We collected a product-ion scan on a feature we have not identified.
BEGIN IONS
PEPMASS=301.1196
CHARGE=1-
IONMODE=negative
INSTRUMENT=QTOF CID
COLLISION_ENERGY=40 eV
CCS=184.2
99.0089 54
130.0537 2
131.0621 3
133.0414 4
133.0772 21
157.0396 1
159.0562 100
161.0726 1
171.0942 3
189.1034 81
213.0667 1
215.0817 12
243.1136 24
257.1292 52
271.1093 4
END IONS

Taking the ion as [M-H]-, the neutral mass is 301.1196 + 1.0073 = 302.1269 Da.
formula_candidates=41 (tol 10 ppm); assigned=C16H18N2O4; error=+0.7 ppm; rdbe=9
Candidate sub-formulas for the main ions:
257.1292 C15H17N2O2-, loss of carbon dioxide (CO2)
243.1136 C14H15N2O2-, loss of C2H2O2
189.1034 C11H13N2O-, loss of C5H4O3
159.0562 C9H7N2O-, loss of C7H10O3
99.0089 C4H3O3-, loss of C12H14N2O
Each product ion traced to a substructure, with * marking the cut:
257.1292 *C1CC(=O)N(c2cccc(N3CCCCC3=O)c2)C1
243.1136 *CC(=O)N(C*)c1cccc(N2CCCCC2=O)c1
189.1034 *N(*)c1cccc(N2CCCCC2=O)c1
99.0089 *C(=O)CC(*)C(=O)O
Identity: 5-oxo-1-[3-(2-oxopiperidin-1-yl)phenyl]pyrrolidine-3-carboxylic acid, C16H18N2O4, structure c1ccc(N2CCCCC2=O)cc1N1CC(C(=O)O)CC1=O.
